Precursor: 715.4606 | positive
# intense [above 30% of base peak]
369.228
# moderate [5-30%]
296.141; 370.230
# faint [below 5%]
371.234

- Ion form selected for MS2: [2M+Na]+
- Identify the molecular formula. C19H30N4O2
- Output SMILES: CC(C)N(C)C(=O)NC(Cc1ccccc1)C(=O)N1CCN(C)CC1
- Instrument: Bruker timsTOF Pro 2
- Energy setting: 40 eV
- CCS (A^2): 274.0
